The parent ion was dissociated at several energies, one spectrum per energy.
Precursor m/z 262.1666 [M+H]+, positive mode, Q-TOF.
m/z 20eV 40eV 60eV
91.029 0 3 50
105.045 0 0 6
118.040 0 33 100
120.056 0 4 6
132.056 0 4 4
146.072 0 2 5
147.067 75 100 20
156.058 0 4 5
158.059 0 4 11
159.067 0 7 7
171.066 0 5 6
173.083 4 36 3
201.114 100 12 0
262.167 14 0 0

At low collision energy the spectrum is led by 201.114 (C11H13N4+); at high energy, 118.040 (C6H4N3+) takes over.
fragments: 201.114 C11H13N4+; 173.083 C9H9N4+; 147.067 C7H7N4+; 118.040 C6H4N3+; 91.029 C5H3N2+
formula: C13H19N5O
smiles: N#Cc1ccc(N2CCC(NCCO)CC2)nc1N
